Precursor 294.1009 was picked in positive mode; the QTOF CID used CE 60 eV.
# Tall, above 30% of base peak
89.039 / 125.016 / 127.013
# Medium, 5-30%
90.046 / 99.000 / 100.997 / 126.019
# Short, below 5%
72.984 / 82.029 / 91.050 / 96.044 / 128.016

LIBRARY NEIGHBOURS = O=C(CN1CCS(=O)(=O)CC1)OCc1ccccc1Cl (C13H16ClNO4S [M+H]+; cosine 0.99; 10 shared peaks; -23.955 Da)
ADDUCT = [M+H]+
FORMULA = C14H16ClN3O2
DIAGNOSTIC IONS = 125.016 = chlorobenzyl
SMILES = Clc1cccc(CN(C)C(=O)NCc2cc(C)no2)c1
